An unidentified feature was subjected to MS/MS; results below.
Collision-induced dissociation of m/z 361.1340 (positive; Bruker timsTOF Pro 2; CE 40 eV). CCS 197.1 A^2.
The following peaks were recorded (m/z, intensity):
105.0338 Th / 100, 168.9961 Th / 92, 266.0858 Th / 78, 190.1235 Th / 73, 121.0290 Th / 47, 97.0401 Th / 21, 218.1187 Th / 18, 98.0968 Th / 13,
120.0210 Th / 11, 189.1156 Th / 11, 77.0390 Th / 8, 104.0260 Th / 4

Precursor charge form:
[M+H]+
Identify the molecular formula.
C17H20N4O3S
Proposed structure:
O=C(Nc1ccncn1)c1cccc(S(=O)(=O)N2CCCCCC2)c1
Identity:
3-(azepane-1-sulfonyl)-N-(pyrimidin-4-yl)benzamide
